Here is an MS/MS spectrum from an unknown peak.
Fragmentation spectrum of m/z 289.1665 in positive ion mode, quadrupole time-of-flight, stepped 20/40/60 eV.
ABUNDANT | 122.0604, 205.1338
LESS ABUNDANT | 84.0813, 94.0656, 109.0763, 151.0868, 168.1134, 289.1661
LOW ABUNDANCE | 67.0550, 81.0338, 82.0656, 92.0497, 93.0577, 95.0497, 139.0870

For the [M+H]+ case the neutral comes to 289.1665 - 1.0073 = 288.1592 Da.
Note: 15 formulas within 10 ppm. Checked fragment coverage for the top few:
C12H21FN4O3 -1.9 ppm, 84%
C15H20N4O2 +2.1 ppm, 99%
C10H21ClN8 +5.0 ppm, 88%
C8H17FN10O +7.4 ppm, 99%
C12H24N4O2S -9.6 ppm, 84%
Parsimony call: C15H20N4O2 (+2.1 ppm, RDBE 8) beats C8H17FN10O, which covers the fragments equally but needs more heteroatom kinds.
Fragment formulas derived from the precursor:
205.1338 C12H17N2O+, loss of C3H4N2O
168.1134 C8H14N3O+, loss of C7H7NO
151.0868 C8H11N2O+, loss of C7H10N2O
122.0604 C7H8NO+, loss of C8H13N3O
109.0763 C6H9N2+, loss of C9H12N2O2
94.0656 C6H8N+, loss of C9H13N3O2
84.0813 C5H10N+, loss of C10H11N3O2
Q: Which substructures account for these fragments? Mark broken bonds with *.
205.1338 *C1(NCc2nc(C)ccc2O)CCCC1
168.1134 *NC1(c2noc(C)n2)CCCC1
151.0868 *C1(c2noc(C)n2)CCCC1
122.0604 *Cc1nc(C)ccc1O
So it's Cc1ccc(O)c(CNC2(c3noc(C)n3)CCCC2)n1, which fits C15H20N4O2.
